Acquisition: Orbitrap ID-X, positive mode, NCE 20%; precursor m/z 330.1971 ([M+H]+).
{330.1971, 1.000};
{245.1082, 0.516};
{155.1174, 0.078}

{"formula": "C19H24FN3O", "smiles": "Cn1cc(-c2ccc(F)cc2)cc1C(=O)NCCN1CCCCC1", "name": "4-(4-FLUOROPHENYL)-1-METHYL-N-[2-(PIPERIDIN-1-YL)ETHYL]-1H-PYRROLE-2-CARBOXAMIDE"}
